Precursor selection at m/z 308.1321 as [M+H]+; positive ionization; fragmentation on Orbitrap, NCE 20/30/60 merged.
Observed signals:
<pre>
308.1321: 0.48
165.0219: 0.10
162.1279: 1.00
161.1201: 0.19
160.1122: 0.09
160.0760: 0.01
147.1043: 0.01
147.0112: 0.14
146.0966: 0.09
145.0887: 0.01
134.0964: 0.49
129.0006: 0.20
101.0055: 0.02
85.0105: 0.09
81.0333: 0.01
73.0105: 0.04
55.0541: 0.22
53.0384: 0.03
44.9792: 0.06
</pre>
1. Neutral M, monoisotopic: 307.1242
2. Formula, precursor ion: C16H22NO3S+
3. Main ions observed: 162.1279 C11H16N+; 161.1201 C11H15N+; 134.0964 C9H12N+; 129.0006 C5H5O2S+; 55.0541 C4H7+
4. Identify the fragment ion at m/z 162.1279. C11H16N+
5. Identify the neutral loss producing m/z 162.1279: C5H6O3S
6. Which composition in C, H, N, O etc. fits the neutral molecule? C16H21NO3S
7. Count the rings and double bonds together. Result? 7
8. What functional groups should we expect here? amide, benzene ring
9. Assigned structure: Cc1cc(C)c2c(c1)N(C(=O)C1CCS(=O)(=O)C1)CCC2
